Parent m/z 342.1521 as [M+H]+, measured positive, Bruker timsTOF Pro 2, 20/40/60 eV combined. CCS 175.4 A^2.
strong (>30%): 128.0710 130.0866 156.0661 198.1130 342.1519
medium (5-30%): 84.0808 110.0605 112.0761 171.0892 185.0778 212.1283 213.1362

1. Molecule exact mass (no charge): 341.1439
2. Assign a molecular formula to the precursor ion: C17H22F2NO4+
3. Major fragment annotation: 198.1130 C10H16NO3+; 156.0661 C7H10NO3+; 130.0866 C6H12NO2+
4. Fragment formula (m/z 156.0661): C7H10NO3+
5. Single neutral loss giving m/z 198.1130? C7H6F2O
6. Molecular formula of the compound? C17H21F2NO4
7. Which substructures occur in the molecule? carboxylic acid, amide, benzene ring, piperidine, aryl fluoride
8. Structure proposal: CC(C)C(Oc1ccc(F)cc1F)C(=O)N1CCC(C(=O)O)CC1
